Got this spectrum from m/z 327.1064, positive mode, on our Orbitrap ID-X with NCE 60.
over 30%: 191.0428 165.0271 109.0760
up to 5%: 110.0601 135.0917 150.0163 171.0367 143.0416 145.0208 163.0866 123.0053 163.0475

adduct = [M+H]+
neutral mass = 326.0991
precursor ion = C14H14F3N4O2+
fragments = 191.0428 C7H6F3N2O+, 165.0271 C5H4F3N2O+, 109.0760 C6H9N2+
formula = C14H13F3N4O2
rdbe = 9
groups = amide, pyridine, trifluoromethyl
smiles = Cc1ccc(NC(=O)C(C)n2nc(C(F)(F)F)ccc2=O)nc1
